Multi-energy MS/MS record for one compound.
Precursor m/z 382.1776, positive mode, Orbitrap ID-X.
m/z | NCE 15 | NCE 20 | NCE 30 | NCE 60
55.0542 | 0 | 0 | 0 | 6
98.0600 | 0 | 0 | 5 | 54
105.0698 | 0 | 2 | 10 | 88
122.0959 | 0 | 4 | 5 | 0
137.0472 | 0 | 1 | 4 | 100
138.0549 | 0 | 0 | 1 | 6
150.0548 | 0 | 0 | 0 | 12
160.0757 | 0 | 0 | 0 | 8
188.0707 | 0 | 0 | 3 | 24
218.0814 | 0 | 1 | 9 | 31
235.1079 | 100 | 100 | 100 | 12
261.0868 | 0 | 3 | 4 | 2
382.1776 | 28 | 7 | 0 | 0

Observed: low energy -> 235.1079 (C12H15N2O3+) base peak; high energy -> 137.0472 (C7H7NO2+) base peak.
adduct: [M+H]+
fragments: 235.1079 C12H15N2O3+; 218.0814 C12H12NO3+; 188.0707 C11H10NO2+; 150.0548 C8H8NO2+; 137.0472 C7H7NO2+; 105.0698 C8H9+; 98.0600 C5H8NO+
formula: C21H23N3O4
smiles: O=C(NCCc1ccccc1)NCC1CC(=O)N(c2ccc3c(c2)OCO3)C1
